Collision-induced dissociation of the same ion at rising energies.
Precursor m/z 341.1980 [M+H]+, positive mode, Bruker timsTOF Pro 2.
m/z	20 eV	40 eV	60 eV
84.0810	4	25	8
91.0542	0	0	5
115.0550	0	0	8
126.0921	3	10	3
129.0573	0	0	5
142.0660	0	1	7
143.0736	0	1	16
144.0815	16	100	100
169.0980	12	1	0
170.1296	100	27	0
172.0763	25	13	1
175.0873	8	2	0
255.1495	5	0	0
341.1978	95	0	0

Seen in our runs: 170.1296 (C8H16N3O+) tops the low-energy scan, 144.0815 (C10H10N+) tops the high-energy scan.
{"fragments": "172.0763 C11H10NO+, 170.1296 C8H16N3O+, 169.0980 C8H13N2O2+, 144.0815 C10H10N+, 143.0736 C10H9N+, 126.0921 C7H12NO+, 84.0810 C5H10N+", "formula": "C19H24N4O2", "smiles": "Cc1ccc2c(CC(=O)N3CCC(N4CCNC4=O)CC3)c[nH]c2c1"}
